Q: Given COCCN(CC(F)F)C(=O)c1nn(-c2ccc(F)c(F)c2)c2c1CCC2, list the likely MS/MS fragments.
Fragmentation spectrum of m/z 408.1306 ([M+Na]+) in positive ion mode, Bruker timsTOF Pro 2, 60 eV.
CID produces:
118.066|5,131.060|8,147.118|5,153.038|13,178.045|5,202.045|7,219.070|11,219.077|5,246.080|6,246.086|6,247.068|100,308.102|20
Collision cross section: 193.1
